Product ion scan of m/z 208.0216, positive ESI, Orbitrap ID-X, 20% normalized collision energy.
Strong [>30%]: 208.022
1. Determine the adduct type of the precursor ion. [M+H]+
2. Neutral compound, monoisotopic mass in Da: 207.0143
3. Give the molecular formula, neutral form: C7H4F3NO3
4. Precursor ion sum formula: C7H5F3NO3+
